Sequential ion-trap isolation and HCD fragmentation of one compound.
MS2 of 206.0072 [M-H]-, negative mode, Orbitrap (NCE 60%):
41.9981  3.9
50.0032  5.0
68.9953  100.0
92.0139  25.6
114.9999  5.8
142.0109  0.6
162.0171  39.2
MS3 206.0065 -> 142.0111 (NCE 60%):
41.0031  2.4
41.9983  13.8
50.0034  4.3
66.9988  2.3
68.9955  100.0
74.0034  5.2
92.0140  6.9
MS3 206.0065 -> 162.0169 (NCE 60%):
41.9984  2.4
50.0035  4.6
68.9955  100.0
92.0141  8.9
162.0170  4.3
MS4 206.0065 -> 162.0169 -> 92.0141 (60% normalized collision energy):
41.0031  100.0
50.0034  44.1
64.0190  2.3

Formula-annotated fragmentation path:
C7H3F3NO3- -(CHFO2)-> C6H2F2NO-
C7H3F3NO3- -(CO2)-> C6H3F3NO- -(CHF3)-> C5H2NO-
{"formula": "C7H4F3NO3", "smiles": "O=C(O)c1ccc(C(F)(F)F)[nH]c1=O"}
